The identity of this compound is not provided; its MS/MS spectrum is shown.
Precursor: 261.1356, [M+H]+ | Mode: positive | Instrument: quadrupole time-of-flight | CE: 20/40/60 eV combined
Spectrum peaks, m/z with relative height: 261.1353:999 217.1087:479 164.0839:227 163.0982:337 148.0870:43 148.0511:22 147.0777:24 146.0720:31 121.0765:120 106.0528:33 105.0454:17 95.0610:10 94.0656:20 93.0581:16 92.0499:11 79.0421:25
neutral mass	260.1273
precursor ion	C13H17N4O2+
fragments	217.1087 C11H13N4O+, 163.0982 C8H11N4+, 121.0765 C7H9N2+
formula	C13H16N4O2
rdbe	8
groups	alcohol, pyridine
smiles	CN(C)c1ccnc(-c2noc(C3CC(O)C3)n2)c1
